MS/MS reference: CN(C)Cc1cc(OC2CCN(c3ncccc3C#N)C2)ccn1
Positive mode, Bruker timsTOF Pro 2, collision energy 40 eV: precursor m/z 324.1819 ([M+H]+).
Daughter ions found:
172.087	999	C10H10N3+
170.072	61	C10H8N3+
157.064	103
155.061	335	C10H7N2+
153.103	415	C8H13N2O+
151.088	37	C8H11N2O+
145.077	134	C9H9N2+
144.056	64	C8H6N3+
130.042	122	C7H4N3+
108.046	23	C6H6NO+
103.030	131	C6H3N2+
96.045	74	C5H6NO+
CCS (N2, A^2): 175.7
